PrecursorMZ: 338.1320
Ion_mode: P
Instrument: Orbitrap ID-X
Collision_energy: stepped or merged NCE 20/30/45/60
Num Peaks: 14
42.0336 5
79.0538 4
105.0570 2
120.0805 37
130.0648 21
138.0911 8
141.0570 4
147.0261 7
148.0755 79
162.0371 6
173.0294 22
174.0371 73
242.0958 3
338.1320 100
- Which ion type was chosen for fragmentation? [M+H]+
- What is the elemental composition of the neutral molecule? C19H19N3OS
- Report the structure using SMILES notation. CN(C)c1cccc(C(=O)NCc2cccnc2-c2cccs2)c1
